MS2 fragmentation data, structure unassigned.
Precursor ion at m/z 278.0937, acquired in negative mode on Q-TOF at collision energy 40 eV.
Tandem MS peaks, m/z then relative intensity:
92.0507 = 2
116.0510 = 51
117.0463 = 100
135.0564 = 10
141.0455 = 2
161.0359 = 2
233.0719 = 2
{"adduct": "[M-H]-", "neutral_mass": "279.1008", "precursor_ion": "C16H12N3O2-", "fragments": "135.0564 C7H7N2O-; 117.0463 C7H5N2-; 116.0510 C8H6N-", "formula": "C16H13N3O2", "rdbe": "12", "groups": "amide, benzene ring, indole", "smiles": "NC(=O)c1ccccc1NC(=O)c1c[nH]c2ccccc12"}
